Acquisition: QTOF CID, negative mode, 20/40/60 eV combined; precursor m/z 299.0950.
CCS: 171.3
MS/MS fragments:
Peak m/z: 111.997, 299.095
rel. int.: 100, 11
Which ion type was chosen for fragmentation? [M-H]-. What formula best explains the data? C17H17ClN2O. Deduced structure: O=C(NC(Cc1ccccc1)C1CC1)c1ccncc1Cl.
